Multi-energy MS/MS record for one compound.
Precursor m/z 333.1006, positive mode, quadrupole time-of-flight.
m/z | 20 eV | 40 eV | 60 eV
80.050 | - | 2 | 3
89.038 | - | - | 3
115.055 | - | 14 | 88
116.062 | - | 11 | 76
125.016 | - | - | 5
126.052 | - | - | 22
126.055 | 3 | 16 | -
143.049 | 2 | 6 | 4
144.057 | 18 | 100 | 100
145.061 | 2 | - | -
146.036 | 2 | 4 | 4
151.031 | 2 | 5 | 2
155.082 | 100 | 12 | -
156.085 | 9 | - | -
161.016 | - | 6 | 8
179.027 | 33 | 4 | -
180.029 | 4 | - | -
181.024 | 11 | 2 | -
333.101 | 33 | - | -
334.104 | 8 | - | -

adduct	[M+H]+
fragments	179.027 C10H8ClO+, 155.082 C7H11N2O2+, 126.055 C6H8NO2+, 116.062 C9H8+, 115.055 C9H7+
formula	C17H17ClN2O3
smiles	N1(C(=O)C2CC2c2cccc(Cl)c2)CC(c2cc(CO)on2)C1
